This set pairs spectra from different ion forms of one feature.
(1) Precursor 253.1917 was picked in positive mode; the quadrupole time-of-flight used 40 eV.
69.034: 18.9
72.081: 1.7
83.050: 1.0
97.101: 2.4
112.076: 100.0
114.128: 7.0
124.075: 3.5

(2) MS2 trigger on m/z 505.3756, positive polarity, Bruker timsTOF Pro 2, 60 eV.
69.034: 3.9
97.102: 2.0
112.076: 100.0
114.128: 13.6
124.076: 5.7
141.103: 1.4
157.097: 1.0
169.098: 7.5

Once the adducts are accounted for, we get 252.1844 from 253.1917 as [M+H]+, 252.1842 from 505.3756 as [2M+H]+.
1. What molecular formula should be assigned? C14H24N2O2
2. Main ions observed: from the [2M+H]+ precursor, 169.098 C8H13N2O2+, 124.076 C7H10NO+, 114.128 C7H16N+, 112.076 C6H10NO+, 69.034 C4H5O+
3. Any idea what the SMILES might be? CC1CC(=O)NC(C(=O)NC2C(C)(C)C2(C)C)C1
4. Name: (2S,4S)-4-methyl-6-oxo-N-(2,2,3,3-tetramethylcyclopropyl)piperidine-2-carboxamide
